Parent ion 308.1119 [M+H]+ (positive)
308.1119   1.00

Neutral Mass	307.1045
Formula	C14H12F3N5
Instrument	Orbitrap ID-X
Collision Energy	NCE 20%
